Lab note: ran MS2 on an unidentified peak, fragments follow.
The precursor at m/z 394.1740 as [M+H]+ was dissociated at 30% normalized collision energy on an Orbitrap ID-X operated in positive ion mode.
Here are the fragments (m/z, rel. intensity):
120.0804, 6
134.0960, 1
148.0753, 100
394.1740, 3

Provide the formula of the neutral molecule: C20H22F3N3O2
Which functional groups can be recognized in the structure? amide; aniline nitrogen; benzene ring; pyridine; pyrrolidine; trifluoromethyl
Deduced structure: c1(C(=O)N2CCC(COc3cccc(C(F)(F)F)n3)C2)cccc(N(C)C)c1
